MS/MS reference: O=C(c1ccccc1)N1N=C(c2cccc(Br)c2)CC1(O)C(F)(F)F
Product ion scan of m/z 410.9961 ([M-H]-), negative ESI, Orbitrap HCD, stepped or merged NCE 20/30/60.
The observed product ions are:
mz | INTENSITY | label
78.918 | 999 | Br-
198.939 | 550 | 
340.992 | 460 | 
211.048 | 385 | C10H6F3N2-
410.995 | 258 | C17H11BrF3N2O2-
297.002 | 163 | C15H10BrN2-
68.995 | 157 | CF3-
111.006 | 92 | 
41.998 | 49 | CNO-
158.047 | 44 | C9H6N2O-
